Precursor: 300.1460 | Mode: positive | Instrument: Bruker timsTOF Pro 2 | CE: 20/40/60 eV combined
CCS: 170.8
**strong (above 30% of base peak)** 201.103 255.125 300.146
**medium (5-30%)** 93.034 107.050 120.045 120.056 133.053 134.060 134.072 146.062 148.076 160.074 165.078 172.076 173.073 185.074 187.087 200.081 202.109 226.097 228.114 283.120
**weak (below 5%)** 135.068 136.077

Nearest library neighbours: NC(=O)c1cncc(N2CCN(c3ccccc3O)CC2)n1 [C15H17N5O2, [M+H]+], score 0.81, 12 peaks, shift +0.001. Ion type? [M+H]+. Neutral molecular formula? C15H17N5O2. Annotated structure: NC(=O)c1cncc(N2CCN(c3cccc(O)c3)CC2)n1.
